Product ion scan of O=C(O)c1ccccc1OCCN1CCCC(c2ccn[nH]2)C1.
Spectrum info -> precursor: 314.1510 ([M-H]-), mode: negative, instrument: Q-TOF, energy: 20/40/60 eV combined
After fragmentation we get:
{93.035, 1000}, {137.024, 88}, {150.104, 20}, {176.120, 27}, {270.161, 54}, {314.150, 239}
CCS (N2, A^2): 173.5
